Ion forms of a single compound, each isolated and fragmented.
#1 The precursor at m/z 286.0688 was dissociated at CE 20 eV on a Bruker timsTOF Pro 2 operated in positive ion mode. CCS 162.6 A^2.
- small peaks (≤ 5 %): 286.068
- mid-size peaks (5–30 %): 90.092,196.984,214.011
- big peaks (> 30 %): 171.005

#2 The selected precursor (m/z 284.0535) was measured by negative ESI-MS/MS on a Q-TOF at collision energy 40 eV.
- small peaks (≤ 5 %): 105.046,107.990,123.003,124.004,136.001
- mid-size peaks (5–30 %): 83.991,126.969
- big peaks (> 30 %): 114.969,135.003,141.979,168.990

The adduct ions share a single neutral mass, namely 285.0615 from 286.0688 as [M+H]+; 285.0608 from 284.0535 as [M-H]-.
1. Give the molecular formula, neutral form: C11H15N3O2S2
2. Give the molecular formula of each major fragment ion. from the [M+H]+ precursor, 214.011 C7H8N3OS2+, 196.984 C7H5N2OS2+, 171.005 C6H7N2S2+, 90.092 C4H12NO+
3. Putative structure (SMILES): Cc1cc2sc(NC(=O)NC(C)(C)CO)nc2s1
